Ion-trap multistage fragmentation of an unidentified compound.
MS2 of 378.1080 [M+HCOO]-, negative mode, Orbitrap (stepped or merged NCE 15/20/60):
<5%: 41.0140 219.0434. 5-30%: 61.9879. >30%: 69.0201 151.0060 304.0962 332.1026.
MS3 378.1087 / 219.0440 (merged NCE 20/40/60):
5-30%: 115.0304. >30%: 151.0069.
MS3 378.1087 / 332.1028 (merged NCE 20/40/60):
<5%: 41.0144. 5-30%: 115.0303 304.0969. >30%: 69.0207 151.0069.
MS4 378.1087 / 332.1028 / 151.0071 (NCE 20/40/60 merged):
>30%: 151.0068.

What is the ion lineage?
C15H17ClN7O3-, minus CH2O2 gives C14H15ClN7O-, minus C7H11N5O gives C7H4ClN2-
1. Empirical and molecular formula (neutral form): C14H16ClN7O
2. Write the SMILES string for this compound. c1cc2c(cc1Cl)ncn2CCNC(=O)CCCn1cnnn1
